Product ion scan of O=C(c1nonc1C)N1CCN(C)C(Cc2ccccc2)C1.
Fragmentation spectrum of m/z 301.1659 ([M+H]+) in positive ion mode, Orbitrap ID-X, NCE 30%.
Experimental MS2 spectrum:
strong (>30%): 244.1445 [C14H18N3O+]
medium (5-30%): 301.1660 [C16H21N4O2+] 260.1393 [C14H18N3O2+] 168.0769 [C7H10N3O2+] 152.0818 [C7H10N3O+] 117.0699 [C9H9+] 111.0552 [C5H7N2O+] 58.0651 [C3H8N+]
